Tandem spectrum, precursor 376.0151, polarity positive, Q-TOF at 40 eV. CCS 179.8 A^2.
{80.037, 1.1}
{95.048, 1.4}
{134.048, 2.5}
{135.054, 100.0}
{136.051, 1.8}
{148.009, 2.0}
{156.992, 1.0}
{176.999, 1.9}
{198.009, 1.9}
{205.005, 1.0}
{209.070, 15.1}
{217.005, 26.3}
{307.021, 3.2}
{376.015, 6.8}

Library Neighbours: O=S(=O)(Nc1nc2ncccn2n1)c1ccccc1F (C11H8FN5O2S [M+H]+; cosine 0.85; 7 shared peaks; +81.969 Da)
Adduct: [M+H]+
Neutral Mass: 375.0072
Formula: C12H8F3N5O2S2
Precursor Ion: C12H9F3N5O2S2+
Fragments: 307.021 C11H9N5O2S2+
Smiles: O=S(=O)(Nc1nc2ncccn2n1)c1ccc(SC(F)(F)F)cc1
